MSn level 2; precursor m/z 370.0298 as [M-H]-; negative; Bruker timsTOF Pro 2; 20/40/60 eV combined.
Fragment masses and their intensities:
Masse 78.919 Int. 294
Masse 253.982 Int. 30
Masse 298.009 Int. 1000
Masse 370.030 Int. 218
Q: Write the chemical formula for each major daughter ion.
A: 298.009 C12H13BrNO3-; 78.919 Br-
Q: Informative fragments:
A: 78.919 = bromide
Q: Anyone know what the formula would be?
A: C15H18BrNO5
Q: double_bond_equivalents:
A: 7
Q: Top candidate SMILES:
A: O=C(O)CCN(Cc1cccc(Br)c1)C(=O)C1COCCO1
